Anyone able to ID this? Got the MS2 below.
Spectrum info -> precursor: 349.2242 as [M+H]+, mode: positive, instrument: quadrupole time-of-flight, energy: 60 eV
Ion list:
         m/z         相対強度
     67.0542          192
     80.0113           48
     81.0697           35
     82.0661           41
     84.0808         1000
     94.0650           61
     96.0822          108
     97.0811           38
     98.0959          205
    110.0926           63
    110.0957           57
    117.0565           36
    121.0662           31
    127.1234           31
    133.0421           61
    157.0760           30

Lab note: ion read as [M+H]+, so M = 349.2242 - 1.0073 = 348.2169 Da.
formula_candidates=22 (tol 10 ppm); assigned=C18H28N4O3; error=+2.2 ppm; rdbe=7
Fragment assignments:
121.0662 C8H9O+, loss of C10H20N4O2
110.0957 C7H12N+, loss of C11H17N3O3
98.0959 C6H12N+, loss of C12H17N3O3
96.0822 C6H10N+, loss of C12H19N3O3
94.0650 C6H8N+, loss of C12H21N3O3
84.0808 C5H10N+, loss of C13H19N3O3
82.0661 C5H8N+, loss of C13H21N3O3
81.0697 C6H9+, loss of C12H20N4O3
67.0542 C5H7+, loss of C13H22N4O3
These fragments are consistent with 2-[3-(aminomethyl)-4-methylpyrrolidin-1-yl]-N-{[(2-methoxy-5-methylphenyl)carbamoyl]methyl}acetamide, C18H28N4O3 (COc1ccc(C)cc1NC(=O)CNC(=O)CN1CC(C)C(CN)C1).
